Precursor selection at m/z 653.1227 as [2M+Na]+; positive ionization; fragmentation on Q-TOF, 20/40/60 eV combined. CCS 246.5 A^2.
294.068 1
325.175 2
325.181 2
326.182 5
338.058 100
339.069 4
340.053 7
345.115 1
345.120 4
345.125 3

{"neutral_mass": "315.0678", "formula": "C15H13N3O3S", "groups": "amide; benzene ring; thiophene", "smiles": "O=C(Cn1c(-c2ccccc2)noc1=O)NCc1cccs1"}
